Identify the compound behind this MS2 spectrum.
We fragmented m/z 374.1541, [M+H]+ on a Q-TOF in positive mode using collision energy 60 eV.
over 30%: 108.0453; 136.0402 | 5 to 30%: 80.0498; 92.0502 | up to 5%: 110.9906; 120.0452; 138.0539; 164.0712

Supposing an [M+H]+ ion, M works out to 374.1541 - 1.0073 = 373.1468 Da.
10 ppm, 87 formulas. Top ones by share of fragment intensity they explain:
C19H23N3O3S +2.2 ppm, 100%
C11H19N9O6 +2.7 ppm, 100%
C15H23N3O8 -4.5 ppm, 100%
Candidates C19H23N3O3S and C11H19N9O6 explain the spectrum equally; C19H23N3O3S is correct (+2.2 ppm, RDBE 10).
Working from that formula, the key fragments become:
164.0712 C9H10NO2+, loss of C10H14N2OS
138.0539 C7H8NO2+, loss of C12H16N2OS
136.0402 C7H6NO2+, loss of C12H18N2OS
120.0452 C7H6NO+, loss of C12H18N2O2S
110.9906 C5H3OS+, loss of C14H21N3O2
108.0453 C6H6NO+, loss of C13H18N2O2S
92.0502 C6H6N+, loss of C13H18N2O3S
80.0498 C5H6N+, loss of C14H18N2O3S
Portions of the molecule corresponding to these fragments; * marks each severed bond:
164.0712 *C(=O)c1ccc(C)nc1OCC
138.0539 *Oc1nc(C)ccc1C(*)=O
136.0402 *Oc1nc(C)ccc1C(*)=O
110.9906 *C(=O)c1ccsc1
The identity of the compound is CCOc1nc(C)ccc1C(=O)N1CCC(NC(=O)c2ccsc2)CC1, formula C19H23N3O3S.
